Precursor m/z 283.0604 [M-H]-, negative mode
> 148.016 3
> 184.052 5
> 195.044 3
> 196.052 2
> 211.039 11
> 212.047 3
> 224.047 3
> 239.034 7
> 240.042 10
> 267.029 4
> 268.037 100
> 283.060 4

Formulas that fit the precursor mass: C16H12O5 (-2.8 ppm), C7H11F3N6OS (+3.4 ppm), C10H17ClO7 (+4.9 ppm); 22 CHNOPSFCl formulas within 5 ppm
Which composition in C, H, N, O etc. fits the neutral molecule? C16H12O5
Exercise: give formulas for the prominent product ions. 268.037 C15H8O5-; 267.029 C15H7O5-; 240.042 C14H8O4-; 239.034 C14H7O4-; 224.047 C14H8O3-
Assign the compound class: Isoflavonoids
Translate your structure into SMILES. COc1cc(-c2coc3cc(O)ccc3c2=O)ccc1O
Q: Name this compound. 3'-Methoxydaidzein
Instrument: Orbitrap ID-X
Collision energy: 45% (normalized)
